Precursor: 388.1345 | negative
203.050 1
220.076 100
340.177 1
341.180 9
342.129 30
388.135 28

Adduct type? [M+HCOO]-
What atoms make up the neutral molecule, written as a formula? C15H22FN3O3S
Q: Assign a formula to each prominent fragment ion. 342.129 C15H21FN3O3S-, 220.076 C7H14N3O3S-
Name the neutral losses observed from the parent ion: CH2O2 (formic acid from the adduct) to 342.129
Can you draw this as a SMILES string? CS(=O)(=O)N1CCCC(NC(=O)NCCc2cccc(F)c2)C1
State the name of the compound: 1-[2-(3-fluorophenyl)ethyl]-3-(1-methanesulfonylpiperidin-3-yl)urea
Instrument: Bruker timsTOF Pro 2
Which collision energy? 20 eV
Collision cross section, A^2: 201.3
